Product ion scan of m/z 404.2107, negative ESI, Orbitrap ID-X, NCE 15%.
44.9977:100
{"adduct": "[M+HCOO]-", "neutral_mass": "359.2121", "formula": "C19H26FN5O", "smiles": "CCn1nc(C)c(NC(=O)NC2CCCN(c3ccccc3F)C2)c1C"}
